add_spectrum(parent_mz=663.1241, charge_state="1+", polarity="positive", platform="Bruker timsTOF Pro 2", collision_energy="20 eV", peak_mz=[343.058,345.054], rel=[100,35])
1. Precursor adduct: [2M+Na]+
2. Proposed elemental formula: C14H13ClN4O3
